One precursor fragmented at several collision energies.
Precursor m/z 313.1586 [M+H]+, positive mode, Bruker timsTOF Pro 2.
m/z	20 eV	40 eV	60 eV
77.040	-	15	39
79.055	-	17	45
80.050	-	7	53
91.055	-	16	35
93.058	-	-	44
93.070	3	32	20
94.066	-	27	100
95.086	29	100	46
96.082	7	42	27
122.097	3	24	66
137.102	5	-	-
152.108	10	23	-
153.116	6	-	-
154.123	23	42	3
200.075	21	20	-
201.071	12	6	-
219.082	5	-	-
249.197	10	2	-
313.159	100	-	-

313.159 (C15H25N2O3S+) rules the low-energy spectrum, and 94.066 (C6H8N+) rules the high-energy one.
1. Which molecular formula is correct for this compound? C15H24N2O3S
2. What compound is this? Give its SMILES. CC(C)(CC#N)CS(=O)(=O)N1CC2(CCC2)C2COCC21
